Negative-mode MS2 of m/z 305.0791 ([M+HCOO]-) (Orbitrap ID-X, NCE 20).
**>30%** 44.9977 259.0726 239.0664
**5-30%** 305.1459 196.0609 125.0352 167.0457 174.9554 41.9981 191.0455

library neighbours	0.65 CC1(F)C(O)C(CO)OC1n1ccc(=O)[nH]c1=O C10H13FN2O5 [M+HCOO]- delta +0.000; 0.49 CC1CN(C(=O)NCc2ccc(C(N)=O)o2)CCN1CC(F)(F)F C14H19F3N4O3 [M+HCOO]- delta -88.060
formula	C10H13FN2O5
